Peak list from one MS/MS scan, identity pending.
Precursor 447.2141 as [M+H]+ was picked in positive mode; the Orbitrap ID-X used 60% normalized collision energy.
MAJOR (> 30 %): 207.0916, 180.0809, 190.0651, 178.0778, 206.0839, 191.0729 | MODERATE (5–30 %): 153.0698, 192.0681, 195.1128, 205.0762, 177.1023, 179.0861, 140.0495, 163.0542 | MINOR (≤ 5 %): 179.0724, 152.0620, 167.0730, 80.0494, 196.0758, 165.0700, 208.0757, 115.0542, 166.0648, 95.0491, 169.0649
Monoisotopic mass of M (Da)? 446.2066
Formula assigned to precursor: C24H27N6O3+
Formula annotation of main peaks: 207.0916 C14H11N2+, 206.0839 C14H10N2+, 205.0762 C14H9N2+, 195.1128 C10H15N2O2+, 153.0698 C12H9+
Formula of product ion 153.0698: C12H9+
To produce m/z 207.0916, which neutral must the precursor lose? C10H16N4O3
Which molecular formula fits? C24H26N6O3
Unsaturation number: 15
Compound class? Biphenyls and derivatives
Present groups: carboxylic acid, alcohol, benzene ring, imidazole
Give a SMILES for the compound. CCCc1nc(C(C)(C)O)c(C(=O)O)n1Cc1ccc(-c2ccccc2-c2nn[nH]n2)cc1
Give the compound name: Olmesartan
